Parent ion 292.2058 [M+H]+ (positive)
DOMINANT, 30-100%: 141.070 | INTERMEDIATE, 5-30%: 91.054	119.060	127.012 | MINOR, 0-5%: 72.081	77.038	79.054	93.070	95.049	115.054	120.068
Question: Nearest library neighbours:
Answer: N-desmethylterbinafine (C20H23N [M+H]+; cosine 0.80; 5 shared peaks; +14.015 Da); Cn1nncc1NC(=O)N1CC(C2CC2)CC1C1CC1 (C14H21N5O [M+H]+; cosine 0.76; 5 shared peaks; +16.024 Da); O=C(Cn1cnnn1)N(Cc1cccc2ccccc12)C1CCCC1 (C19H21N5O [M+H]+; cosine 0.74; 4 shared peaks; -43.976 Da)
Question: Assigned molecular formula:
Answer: C21H25N
Question: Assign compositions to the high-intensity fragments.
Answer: 141.070 C11H9+; 115.054 C9H7+; 93.070 C7H9+; 91.054 C7H7+
Question: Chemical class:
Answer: Naphthalenes
Question: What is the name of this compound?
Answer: terbinafine
Question: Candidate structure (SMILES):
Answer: CN(CC=CC#CC(C)(C)C)Cc1cccc2ccccc12
Question: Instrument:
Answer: Orbitrap ID-X
Question: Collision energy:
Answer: 60% (normalized)
